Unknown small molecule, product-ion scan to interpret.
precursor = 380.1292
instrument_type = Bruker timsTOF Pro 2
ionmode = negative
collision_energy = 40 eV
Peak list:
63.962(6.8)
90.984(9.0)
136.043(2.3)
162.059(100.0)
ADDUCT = [M+HCOO]-
NEUTRAL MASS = 335.1304
PRECURSOR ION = C17H22N3O5S-
FRAGMENTS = 162.059 C6H12NO2S-, 90.984 C2H3O2S-, 63.962 O2S-
FORMULA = C16H21N3O3S
RDBE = 8
GROUPS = nitrile, urea, benzene ring
SMILES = CC1CCS(=O)(=O)CCN1C(=O)NCCc1cccc(C#N)c1
